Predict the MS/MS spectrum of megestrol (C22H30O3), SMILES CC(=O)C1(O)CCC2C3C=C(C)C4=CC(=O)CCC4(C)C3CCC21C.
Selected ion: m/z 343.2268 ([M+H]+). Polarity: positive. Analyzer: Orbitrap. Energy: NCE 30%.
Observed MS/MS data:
Large [above 30% of base peak]	187.1115 267.1740 343.2265 325.2160 224.1558 175.1115
Medium [5-30%]	97.0645 282.1977 225.1635 241.1584 283.2054 223.1482 265.1948 189.1270 307.2054 255.1740 163.1115 133.1010 137.0958 111.0802
